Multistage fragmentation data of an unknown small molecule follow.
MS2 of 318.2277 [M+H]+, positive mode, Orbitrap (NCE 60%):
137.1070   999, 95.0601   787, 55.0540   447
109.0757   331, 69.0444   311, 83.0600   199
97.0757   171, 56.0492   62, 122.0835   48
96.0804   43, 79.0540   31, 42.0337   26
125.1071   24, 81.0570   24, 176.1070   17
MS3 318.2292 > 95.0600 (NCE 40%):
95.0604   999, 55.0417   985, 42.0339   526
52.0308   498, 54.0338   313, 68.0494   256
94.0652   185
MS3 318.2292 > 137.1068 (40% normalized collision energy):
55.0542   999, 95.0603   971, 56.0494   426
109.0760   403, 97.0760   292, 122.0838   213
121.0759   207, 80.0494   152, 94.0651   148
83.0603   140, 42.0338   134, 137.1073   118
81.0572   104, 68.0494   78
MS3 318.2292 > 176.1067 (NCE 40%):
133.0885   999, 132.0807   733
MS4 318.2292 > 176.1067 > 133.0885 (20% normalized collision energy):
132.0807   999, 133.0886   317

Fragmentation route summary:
C17H28N5O+ -(C12H21N3O)-> C5H7N2+
C17H28N5O+ -(C9H15N3O)-> C8H13N2+
Formula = C17H27N5O
Smiles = CC(C)c1cnn(C)c1CNC1CC(Cn2ccnc2)CC1O
